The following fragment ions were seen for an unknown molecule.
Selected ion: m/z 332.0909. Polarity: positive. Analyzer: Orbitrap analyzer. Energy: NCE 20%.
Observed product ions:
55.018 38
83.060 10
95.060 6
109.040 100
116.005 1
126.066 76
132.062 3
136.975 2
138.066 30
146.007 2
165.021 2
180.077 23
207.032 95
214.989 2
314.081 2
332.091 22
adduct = [M+H]+
formula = C15H14ClN5O2
smiles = Cn1nccc1C(=O)NCCc1nc(-c2cccc(Cl)c2)no1
